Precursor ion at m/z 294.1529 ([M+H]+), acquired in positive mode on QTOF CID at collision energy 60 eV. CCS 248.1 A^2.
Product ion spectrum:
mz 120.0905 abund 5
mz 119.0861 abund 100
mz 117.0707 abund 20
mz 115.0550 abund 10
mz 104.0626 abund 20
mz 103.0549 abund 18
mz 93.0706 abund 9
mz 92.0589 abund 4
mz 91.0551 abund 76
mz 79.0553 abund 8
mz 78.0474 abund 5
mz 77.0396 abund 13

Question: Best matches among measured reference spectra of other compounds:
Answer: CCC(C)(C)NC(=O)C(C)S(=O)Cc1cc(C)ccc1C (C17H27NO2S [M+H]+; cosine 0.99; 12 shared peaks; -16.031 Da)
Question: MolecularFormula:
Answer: C16H23NO2S
Question: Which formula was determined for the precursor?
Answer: C16H24NO2S+
Question: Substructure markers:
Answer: 91.0551 = benzyl/tropylium, 77.0396 = phenyl
Question: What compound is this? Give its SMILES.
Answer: Cc1ccc(C)c(CS(=O)CC(=O)NC2CCCC2)c1
